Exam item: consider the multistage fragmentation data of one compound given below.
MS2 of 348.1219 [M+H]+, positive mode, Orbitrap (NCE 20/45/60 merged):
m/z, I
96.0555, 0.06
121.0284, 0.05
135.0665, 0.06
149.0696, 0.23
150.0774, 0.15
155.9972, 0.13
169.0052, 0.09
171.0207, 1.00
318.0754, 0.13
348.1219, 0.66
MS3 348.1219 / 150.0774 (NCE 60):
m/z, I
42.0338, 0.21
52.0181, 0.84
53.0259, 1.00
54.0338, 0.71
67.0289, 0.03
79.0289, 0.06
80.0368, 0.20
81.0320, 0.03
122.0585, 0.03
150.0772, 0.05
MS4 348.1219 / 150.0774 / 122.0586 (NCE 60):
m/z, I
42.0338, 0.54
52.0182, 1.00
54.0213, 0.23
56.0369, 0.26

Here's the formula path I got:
C16H19ClN5O2+, minus C10H11ClO2 gives C6H8N5+, minus CH2N gives C5H6N4+
- Neutral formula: C16H18ClN5O2
- Annotation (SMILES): CCOc1c(Cl)cc(CNc2ccc3nc(C)nn3n2)cc1OC
